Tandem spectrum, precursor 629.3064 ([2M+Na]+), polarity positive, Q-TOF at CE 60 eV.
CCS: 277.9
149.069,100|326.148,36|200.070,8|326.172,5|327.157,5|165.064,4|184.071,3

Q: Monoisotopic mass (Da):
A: 303.1583
Q: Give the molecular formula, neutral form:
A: C16H21N3O3
Q: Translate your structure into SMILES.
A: CCCCC(=O)Nc1nonc1-c1ccc(OC(C)C)cc1
